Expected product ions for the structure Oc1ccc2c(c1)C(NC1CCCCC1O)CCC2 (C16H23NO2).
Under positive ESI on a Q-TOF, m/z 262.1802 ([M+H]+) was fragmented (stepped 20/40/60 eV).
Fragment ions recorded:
77.0391 <4.3%> [C6H5+] 79.0548 <2.5%> [C6H7+] 81.0705 <2.7%> [C6H9+] 91.0545 <12.9%> [C7H7+] 98.0968 <6.5%> [C6H12N+] 107.0494 <21.9%> [C7H7O+] 116.1074 <12.9%> [C6H14NO+] 119.0859 <8.4%> [C9H11+] 128.0622 <2.5%> [C10H8+] 131.0494 <5.5%> [C9H7O+] 132.0572 <12.3%> [C9H8O+] 147.0809 <100.0%> [C10H11O+]
CCS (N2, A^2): 163.6
